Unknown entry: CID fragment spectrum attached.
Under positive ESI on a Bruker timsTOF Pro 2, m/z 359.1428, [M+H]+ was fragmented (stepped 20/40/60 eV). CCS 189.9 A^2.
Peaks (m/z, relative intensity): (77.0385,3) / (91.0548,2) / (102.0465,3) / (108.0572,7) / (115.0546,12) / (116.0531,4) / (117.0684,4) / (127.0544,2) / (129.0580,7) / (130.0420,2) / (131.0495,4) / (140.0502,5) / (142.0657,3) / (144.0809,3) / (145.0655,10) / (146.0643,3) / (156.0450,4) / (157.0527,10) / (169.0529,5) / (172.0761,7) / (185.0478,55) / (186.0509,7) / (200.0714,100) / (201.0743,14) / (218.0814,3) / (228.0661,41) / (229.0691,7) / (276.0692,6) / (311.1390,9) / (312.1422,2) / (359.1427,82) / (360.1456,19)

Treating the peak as [M+H]+ leaves a neutral of 359.1428 - 1.0073 = 358.1355 Da.
Neutral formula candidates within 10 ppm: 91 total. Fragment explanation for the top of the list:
C10H24FN6O3PS +0.8 ppm, 92%
C19H22N2O3S +1.1 ppm, 94%
C13H23N6O2PS +4.0 ppm, 94%
Fragment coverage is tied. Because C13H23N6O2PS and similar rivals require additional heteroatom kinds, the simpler C19H22N2O3S is chosen (+1.1 ppm; RDBE 10).
Interpreting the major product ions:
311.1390 C18H19N2O3+, loss of methanethiol (CH4S)
228.0661 C13H10NO3+, loss of C6H13NS
200.0714 C12H10NO2+, loss of C7H13NOS
185.0478 C11H7NO2+, loss of C8H16NOS
157.0527 C10H7NO+, loss of C9H16NO2S
Substructure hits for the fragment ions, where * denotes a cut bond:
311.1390 *C1CCN(C(=O)c2ccc(Oc3cccc(OC)c3)cn2)CC1
228.0661 *C(=O)c1ccc(Oc2cccc(OC)c2)cn1
200.0714 *c1ccc(Oc2cccc(OC)c2)cn1
185.0478 *Oc1cccc(Oc2ccc(*)nc2)c1
Taken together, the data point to 5-(3-methoxyphenoxy)-2-[4-(methylsulfanyl)piperidine-1-carbonyl]pyridine (C19H22N2O3S; COc1cccc(Oc2ccc(C(=O)N3CCC(SC)CC3)nc2)c1).
